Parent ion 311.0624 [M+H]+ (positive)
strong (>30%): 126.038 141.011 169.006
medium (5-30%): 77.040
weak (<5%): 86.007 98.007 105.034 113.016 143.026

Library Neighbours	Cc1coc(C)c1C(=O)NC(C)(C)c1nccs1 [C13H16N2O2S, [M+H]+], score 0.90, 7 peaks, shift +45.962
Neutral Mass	310.0543
Formula	C14H15ClN2O2S
Fragments	169.006 C8H6ClO2+; 141.011 C7H6ClO+; 126.038 C6H8NS+; 77.040 C6H5+
Smiles	Cc1cc(O)c(Cl)cc1C(=O)NC(C)(C)c1nccs1
Name	5-chloro-4-hydroxy-2-methyl-N-[2-(1,3-thiazol-2-yl)propan-2-yl]benzamide
Instrument	Bruker timsTOF Pro 2
Collision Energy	40 eV
Ccs	170.7
